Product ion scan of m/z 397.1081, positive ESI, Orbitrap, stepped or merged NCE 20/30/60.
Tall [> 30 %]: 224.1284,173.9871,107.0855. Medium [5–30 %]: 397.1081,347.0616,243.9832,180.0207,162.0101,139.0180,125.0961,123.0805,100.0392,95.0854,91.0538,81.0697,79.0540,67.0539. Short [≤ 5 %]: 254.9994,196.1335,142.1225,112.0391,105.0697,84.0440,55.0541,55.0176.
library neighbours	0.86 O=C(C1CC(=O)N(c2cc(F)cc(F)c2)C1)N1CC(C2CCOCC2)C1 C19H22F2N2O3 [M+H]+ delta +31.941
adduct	[M+H]+
formula	C19H22Cl2N2O3
smiles	O=C(C1CC(=O)N(c2cc(Cl)cc(Cl)c2)C1)N1CC(C2CCOCC2)C1
